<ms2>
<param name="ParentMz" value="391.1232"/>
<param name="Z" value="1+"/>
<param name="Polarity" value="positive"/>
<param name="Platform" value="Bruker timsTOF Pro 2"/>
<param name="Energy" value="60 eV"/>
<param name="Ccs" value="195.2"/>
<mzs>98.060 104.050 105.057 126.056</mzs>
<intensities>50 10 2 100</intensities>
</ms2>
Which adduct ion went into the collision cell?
[M+H]+
What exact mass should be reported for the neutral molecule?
390.1150
What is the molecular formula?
C21H18N4O2S
Looking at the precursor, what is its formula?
C21H19N4O2S+
Assign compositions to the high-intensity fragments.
126.056 C6H8NO2+, 98.060 C5H8NO+
Suggested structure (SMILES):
c1ccccc1-c1nnc(SCCN2C(=O)CCC2=O)nc1-c1ccccc1
